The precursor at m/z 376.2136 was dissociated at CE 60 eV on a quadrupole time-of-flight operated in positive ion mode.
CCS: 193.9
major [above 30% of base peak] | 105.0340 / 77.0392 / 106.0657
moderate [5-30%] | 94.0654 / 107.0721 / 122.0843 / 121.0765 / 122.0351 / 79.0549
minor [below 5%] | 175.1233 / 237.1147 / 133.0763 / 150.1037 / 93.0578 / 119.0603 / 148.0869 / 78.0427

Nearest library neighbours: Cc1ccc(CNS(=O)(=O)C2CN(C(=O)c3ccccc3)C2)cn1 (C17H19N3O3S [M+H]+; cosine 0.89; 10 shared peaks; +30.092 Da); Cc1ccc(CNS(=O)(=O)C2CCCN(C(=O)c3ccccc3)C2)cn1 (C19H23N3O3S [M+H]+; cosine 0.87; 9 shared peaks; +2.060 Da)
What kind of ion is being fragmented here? [M+H]+
Formula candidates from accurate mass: C22H25N5O (+1.1 ppm), C11H28ClF2N9O (-2.7 ppm), C13H31ClFN5O4 (+3.9 ppm); 45 CHNOPSFCl formulas within 10 ppm
Formula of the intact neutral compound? C22H25N5O
Annotated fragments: 122.0843 C7H10N2+, 106.0657 C7H8N+, 105.0340 C7H5O+, 94.0654 C6H8N+, 77.0392 C6H5+
Which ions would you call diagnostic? 105.0340 = benzoyl, 77.0392 = phenyl
Structure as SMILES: Cc1cc(CN2CCCC(c3n[nH]cc3NC(=O)c3ccccc3)C2)ccn1
